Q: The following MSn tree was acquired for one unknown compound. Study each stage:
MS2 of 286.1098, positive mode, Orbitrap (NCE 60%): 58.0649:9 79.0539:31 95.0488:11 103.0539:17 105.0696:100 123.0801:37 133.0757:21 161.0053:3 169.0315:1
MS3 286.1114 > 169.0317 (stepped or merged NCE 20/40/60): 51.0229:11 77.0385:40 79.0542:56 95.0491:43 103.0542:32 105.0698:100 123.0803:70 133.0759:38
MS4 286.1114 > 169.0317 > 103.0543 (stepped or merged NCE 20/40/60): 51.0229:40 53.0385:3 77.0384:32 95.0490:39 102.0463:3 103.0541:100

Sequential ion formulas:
C13H20NO4S+ -(C5H11NO2)-> C8H9O2S+ -(H2O2S)-> C8H7+
- Name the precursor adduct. [M+H]+
- MolecularFormula: C13H19NO4S
- Elucidated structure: CCN(CCC(=O)O)S(=O)(=O)c1ccc(C)c(C)c1
